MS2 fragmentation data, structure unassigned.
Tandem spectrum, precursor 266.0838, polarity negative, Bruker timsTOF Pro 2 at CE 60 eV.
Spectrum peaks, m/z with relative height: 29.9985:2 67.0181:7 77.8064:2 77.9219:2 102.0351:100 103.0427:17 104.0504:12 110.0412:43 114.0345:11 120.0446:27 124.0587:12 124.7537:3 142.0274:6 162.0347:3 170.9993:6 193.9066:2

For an [M-H]- ion, the uncharged species has mass 266.0838 + 1.0073 = 267.0911 Da.
20 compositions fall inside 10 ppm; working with C13H14FNO4 (+1.5 ppm; RDBE 7).
Key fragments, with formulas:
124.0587 C7H7FN-, loss of C6H6O4
120.0446 C7H6NO-, loss of C6H7FO3
110.0412 C6H5FN-, loss of C7H8O4
103.0427 C7H5N-, loss of C6H8FO4
102.0351 C7H4N-, loss of C6H9FO4
Portions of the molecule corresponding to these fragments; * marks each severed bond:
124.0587 *Cc1ccc(N*)cc1F
110.0412 *Nc1ccc(*)c(F)c1
Conclusion: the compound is O=C(O)Cc1ccc(NC(=O)C2CCCO2)cc1F, formula C13H14FNO4.
